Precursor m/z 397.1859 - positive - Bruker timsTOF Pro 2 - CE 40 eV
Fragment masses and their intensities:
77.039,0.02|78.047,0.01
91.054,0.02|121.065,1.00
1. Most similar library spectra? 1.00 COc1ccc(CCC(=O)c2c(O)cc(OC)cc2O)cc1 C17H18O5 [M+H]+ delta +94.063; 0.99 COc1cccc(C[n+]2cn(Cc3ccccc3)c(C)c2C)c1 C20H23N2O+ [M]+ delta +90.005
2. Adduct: [M+H]+
3. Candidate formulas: C19H23F3N4O2 (+3.3 ppm), C18H33FO4S2 (-4.6 ppm), C24H28O3S (+6.8 ppm), C19H29N2O5P (-7.0 ppm); 102 CHNOPSFCl formulas within 10 ppm
4. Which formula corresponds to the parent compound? C19H23F3N4O2
5. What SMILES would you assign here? c1cn(Cc2ccc(OC)cc2)nc1NC(=O)N1CCC(C(F)(F)F)C1(C)C
